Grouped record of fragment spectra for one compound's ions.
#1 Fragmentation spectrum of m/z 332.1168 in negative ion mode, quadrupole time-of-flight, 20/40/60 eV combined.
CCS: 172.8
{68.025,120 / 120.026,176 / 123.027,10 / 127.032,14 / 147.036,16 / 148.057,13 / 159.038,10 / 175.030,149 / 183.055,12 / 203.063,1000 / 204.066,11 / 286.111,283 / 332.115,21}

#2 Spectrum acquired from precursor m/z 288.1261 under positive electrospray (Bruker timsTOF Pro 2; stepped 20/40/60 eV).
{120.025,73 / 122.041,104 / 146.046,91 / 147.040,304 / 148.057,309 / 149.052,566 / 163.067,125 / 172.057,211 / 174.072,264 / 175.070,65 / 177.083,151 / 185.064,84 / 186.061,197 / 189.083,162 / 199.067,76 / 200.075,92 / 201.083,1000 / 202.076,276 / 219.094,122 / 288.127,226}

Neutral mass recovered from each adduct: 287.1186 from 332.1168 as [M+HCOO]-, 287.1188 from 288.1261 as [M+H]+.
{"formula": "C14H14FN5O", "fragments": "from the [M+HCOO]- precursor, 286.111 C14H13FN5O-; 203.063 C11H8FN2O-; 120.026 C7H3FN-; 68.025 C2H2N3-", "smiles": "N#Cc1cc(F)ccc1N1CCC(O)(Cn2ccnn2)C1"}
